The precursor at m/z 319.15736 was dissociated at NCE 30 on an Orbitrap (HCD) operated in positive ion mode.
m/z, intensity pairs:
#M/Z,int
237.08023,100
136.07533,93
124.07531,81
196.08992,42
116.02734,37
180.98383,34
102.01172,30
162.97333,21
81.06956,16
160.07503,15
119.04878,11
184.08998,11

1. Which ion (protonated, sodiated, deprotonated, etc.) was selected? [M+H]+
2. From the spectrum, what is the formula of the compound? C16H22N4OS
3. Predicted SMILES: COc1cccc(NCc2n[nH]c(=S)n2C2CCCCC2)c1
